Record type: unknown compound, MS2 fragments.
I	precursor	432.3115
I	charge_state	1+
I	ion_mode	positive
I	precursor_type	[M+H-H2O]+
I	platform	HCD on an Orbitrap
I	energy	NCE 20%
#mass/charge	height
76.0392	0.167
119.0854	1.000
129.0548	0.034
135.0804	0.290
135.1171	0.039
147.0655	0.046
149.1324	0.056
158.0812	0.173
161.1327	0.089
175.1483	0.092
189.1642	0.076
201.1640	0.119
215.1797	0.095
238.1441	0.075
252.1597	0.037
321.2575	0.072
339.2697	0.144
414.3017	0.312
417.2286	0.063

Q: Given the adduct [M+H-H2O]+, what is the neutral mass? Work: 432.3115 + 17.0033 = 449.3148 Da.
Neutral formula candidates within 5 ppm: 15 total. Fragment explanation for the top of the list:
C19H43N7O3S 0.0 ppm, 82%
C26H43NO5 +1.5 ppm, 95%
C20H44N5O4P +3.8 ppm, 79%
C24H40FN5O2 -4.0 ppm, 80%
C19H40FN7O4 +4.9 ppm, 79%
The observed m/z 129.0548 matches C6H9O3+, which is contained in C26H43NO5 and absent from C19H43N7O3S.
Fragment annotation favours C26H43NO5, with a +1.5 ppm error and RDBE of 6.
Interpreting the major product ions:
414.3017 C26H40NO3+, loss of water (H2O)
158.0812 C7H12NO3+, loss of C19H30O
135.0804 C9H11O+, loss of C17H31NO3
119.0854 C9H11+, loss of C17H31NO4
76.0392 C2H6NO2+, loss of C24H36O2
Fragment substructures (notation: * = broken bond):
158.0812 *C(C)CCC(=O)NCC(=O)O
76.0392 *NCC(=O)O
Natural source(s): Homo sapiens
Hence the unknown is CC(CCC(=O)NCC(=O)O)C1CCC2C3C(O)CC4CC(O)CCC4(C)C3CCC12C, corresponding to C26H43NO5.
